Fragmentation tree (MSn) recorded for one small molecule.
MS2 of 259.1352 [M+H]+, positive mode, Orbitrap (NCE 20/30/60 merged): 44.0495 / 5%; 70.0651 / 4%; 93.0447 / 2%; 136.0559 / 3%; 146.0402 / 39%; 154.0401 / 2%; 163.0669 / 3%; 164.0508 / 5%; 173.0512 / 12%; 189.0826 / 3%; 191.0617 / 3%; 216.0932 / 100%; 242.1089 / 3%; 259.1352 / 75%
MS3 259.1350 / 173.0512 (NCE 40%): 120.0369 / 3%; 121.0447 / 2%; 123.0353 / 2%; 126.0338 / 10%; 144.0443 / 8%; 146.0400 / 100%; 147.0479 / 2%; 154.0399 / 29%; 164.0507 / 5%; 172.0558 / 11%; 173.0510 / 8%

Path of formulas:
C14H16FN4+, minus C4H10N2 gives C10H6FN2+
1. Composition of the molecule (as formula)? C14H15FN4
2. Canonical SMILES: c1ncc(-c2ccc(F)cc2)nc1N1CCNCC1
